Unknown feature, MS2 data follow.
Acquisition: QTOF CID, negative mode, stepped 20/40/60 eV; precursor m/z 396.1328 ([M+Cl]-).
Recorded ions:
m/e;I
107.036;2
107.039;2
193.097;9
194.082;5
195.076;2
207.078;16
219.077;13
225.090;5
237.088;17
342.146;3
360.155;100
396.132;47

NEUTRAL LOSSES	ClH (hydrogen chloride) to 360.155
FORMULA	C18H23N3O5
SMILES	COc1ccccc1N1CC(C(=O)NC2(C(N)=O)CCOCC2)CC1=O
